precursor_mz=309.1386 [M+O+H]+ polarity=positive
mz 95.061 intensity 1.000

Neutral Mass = 292.1358
Formula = C14H20N4OS
Smiles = Cc1nnc(CN2CCN(C(C)c3ccsc3)CC2)o1
Name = 1-[(5-methyl-1,3,4-oxadiazol-2-yl)methyl]-4-[1-(thiophen-3-yl)ethyl]piperazine
Instrument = Bruker timsTOF Pro 2
Collision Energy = 60 eV
Ccs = 170.8
